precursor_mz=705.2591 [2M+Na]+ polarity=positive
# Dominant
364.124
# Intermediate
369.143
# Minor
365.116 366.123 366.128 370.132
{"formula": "C19H17F2N3O", "instrument": "Bruker timsTOF Pro 2", "collision_energy": "40 eV", "ccs": "264.1"}
